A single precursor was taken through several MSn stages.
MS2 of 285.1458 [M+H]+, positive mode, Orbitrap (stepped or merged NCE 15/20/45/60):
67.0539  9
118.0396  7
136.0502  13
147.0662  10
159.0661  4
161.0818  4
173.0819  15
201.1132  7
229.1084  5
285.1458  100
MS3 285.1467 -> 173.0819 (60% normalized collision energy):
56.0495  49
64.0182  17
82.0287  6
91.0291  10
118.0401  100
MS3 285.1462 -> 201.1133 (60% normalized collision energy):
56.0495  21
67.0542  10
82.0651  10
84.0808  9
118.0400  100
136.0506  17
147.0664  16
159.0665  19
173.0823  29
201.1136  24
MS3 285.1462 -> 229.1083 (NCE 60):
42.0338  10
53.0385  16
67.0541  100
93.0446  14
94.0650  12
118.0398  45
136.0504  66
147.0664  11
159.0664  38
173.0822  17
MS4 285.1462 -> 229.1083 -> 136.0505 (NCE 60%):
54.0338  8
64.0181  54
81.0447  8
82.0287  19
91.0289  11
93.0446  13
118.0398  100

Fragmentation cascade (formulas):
C14H17N6O+ -(C5H8N2O)-> C9H9N4+
C14H17N6O+ -(C3H4N2O)-> C11H13N4+
C14H17N6O+ -(C2H4N2)-> C12H13N4O+ -(C6H7N)-> C6H6N3O+
1. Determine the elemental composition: C14H16N6O
2. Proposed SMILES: o1nc(C)nc1C1CCCN(c2ncnc3[nH]ccc23)C1
